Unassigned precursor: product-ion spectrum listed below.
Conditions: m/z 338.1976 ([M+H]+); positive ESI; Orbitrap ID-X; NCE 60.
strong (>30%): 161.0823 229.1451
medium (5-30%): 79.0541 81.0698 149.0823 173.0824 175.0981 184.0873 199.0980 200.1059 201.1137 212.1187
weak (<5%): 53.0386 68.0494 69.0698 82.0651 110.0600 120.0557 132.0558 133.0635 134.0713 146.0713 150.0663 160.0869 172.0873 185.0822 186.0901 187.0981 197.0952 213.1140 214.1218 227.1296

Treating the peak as [M+H]+ leaves a neutral of 338.1976 - 1.0073 = 337.1903 Da.
Mass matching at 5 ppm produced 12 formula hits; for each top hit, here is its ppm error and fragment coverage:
C19H23N5O +0.2 ppm, 100%
C11H25ClFN9 -0.7 ppm, 47%
C11H27N7O3S +2.1 ppm, 54%
C16H24FN5O2 -3.2 ppm, 90%
C17H28N3O2P -4.7 ppm, 55%
Consensus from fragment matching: C19H23N5O (+0.2 ppm error, RDBE 11).
Fragments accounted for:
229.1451 C13H17N4+, loss of C6H7NO
201.1137 C11H13N4+, loss of C8H11NO
175.0981 C9H11N4+, loss of C10H13NO
161.0823 C8H9N4+, loss of C11H15NO
149.0823 C7H9N4+, loss of C12H15NO
81.0698 C6H9+, loss of C13H15N5O
79.0541 C6H7+, loss of C13H17N5O
Substructure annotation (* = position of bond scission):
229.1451 *CC1CCN(c2nccn3nc(C)cc23)CC1
149.0823 *N(*)c1nccn2nc(C)cc12
Confirmed: Cc1cc2c(N3CCC(COc4ccncc4C)CC3)nccn2n1 (C19H23N5O).
